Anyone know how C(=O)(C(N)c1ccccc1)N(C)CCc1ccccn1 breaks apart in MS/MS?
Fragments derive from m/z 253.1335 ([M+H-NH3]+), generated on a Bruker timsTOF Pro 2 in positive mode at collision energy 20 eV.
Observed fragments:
intense, > 30 %: m/z 106.0670 [C7H8N+]	160.0756 [C10H10NO+]	225.1386 [C15H17N2+]	253.1315 [C16H17N2O+]
moderate, 5–30 %: m/z 107.0753	148.0759 [C9H10NO+]	194.0962
